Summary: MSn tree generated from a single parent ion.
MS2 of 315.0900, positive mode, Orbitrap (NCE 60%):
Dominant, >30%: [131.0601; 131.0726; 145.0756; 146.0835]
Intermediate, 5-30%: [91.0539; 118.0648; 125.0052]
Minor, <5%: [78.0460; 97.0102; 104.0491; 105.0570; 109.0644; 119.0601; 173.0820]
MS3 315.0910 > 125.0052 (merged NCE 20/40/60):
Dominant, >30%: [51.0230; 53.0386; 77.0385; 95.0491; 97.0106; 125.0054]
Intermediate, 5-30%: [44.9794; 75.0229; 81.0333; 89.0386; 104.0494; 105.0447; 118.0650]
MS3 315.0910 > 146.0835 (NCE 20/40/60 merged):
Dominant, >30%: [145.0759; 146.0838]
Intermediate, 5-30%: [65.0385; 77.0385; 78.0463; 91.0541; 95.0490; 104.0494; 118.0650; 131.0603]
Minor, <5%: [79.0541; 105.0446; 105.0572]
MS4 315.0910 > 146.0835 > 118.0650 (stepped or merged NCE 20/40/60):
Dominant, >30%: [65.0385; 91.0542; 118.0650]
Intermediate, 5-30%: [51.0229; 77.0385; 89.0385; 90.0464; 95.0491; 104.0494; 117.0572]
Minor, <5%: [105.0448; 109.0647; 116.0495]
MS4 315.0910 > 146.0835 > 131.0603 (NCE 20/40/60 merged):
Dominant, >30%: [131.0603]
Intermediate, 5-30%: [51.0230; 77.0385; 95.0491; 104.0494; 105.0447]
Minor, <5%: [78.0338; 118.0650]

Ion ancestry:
C15H15N4O2S+ -(C9H10N4O)-> C6H5OS+
Q: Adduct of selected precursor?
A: [M+H]+
Q: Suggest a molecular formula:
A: C15H14N4O2S
Q: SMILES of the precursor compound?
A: Cc1ccc(-n2nnnc2CS(=O)(=O)c2ccccc2)cc1
Q: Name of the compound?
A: 1-(4-methylphenyl)-5-[(phenylsulfonyl)methyl]-1H-tetrazole
